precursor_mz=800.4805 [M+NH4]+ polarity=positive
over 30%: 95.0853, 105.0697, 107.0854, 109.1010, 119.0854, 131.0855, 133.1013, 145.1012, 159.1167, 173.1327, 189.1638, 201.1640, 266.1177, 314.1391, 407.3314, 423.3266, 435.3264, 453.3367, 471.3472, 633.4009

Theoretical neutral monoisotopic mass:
782.4453
Suggest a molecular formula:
C41H66O14
What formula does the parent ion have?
C41H70NO14+
Annotate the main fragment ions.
471.3472 C30H47O4+, 453.3367 C30H45O3+, 435.3264 C30H43O2+, 423.3266 C29H43O2+, 119.0854 C9H11+
Assigned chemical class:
Prenol lipids / Terpene glycosides
Assign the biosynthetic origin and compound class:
Terpenoids; Triterpenoids
Proposed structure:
CC1(C)CCC2(C(=O)OC3OC(CO)C(O)C(O)C3O)CCC3(C)C(=CCC4C5(C)CC(O)C(OC6OCC(O)C(O)C6O)C(C)(CO)C5CCC43C)C2C1
Name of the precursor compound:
3-Ara-28-Glc-Bayogenin
What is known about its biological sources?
Medicago arabica
Which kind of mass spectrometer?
Orbitrap ID-X, MSn scans merged into one pseudo-MS2
Collision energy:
merged NCE 15/20/40/60
